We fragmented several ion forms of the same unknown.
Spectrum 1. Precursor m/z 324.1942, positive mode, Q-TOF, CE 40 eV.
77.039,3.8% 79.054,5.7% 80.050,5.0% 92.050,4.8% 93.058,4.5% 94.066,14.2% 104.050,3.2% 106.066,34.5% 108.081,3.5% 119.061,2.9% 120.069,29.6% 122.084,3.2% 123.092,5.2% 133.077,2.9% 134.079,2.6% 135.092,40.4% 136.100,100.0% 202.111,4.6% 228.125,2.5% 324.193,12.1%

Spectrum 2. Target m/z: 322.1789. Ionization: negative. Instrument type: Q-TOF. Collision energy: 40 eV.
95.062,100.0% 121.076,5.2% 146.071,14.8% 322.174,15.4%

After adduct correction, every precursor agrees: 323.1869 from 324.1942 as [M+H]+; 323.1862 from 322.1789 as [M-H]-.
State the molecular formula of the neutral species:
C17H21N7
Identify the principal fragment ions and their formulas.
from the [M+H]+ precursor, 136.100 C8H12N2+, 135.092 C8H11N2+, 120.069 C7H8N2+, 106.066 C7H8N+, 94.066 C6H8N+
2D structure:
c1c(C)nn(-c2cncc(NCc3ccnc(N(C)C)c3)n2)c1C
